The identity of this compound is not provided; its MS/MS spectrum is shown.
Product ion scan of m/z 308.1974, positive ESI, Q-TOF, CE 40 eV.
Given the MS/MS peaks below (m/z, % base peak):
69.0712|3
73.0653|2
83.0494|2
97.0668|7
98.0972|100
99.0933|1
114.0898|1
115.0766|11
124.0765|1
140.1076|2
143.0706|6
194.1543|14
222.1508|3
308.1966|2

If [M+H]+ is correct, the neutral compound is 308.1974 - 1.0073 = 307.1901 Da.
10 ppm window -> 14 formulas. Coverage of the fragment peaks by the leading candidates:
C16H25N3O3 +1.7 ppm, 99%
C13H26FN3O4 -2.0 ppm, 89%
C10H26N7O2P +5.1 ppm, 100%
C9H22FN9O2 +6.8 ppm, 100%
Result: C16H25N3O3 (+1.7 ppm, RDBE 6). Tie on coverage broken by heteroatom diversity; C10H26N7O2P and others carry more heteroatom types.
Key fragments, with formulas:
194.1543 C12H20NO+, loss of C4H6N2O2
143.0706 C7H11O3+, loss of C9H15N3
115.0766 C6H11O2+, loss of C10H15N3O
98.0972 C6H12N+, loss of C10H14N2O3
97.0668 C6H9O+, loss of C10H17N3O2
Substructures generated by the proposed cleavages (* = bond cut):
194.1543 *CC(C)(C)CC(=O)N1CCC(C)C(*)C1
143.0706 *C(=O)CC(C)(C)CC(=O)O
115.0766 *CC(C)(C)CC(=O)O
98.0972 *C1CN(*)CCC1C
Match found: C16H25N3O3 / CC1CCN(C(=O)CC(C)(C)CC(=O)O)CC1n1ccnc1
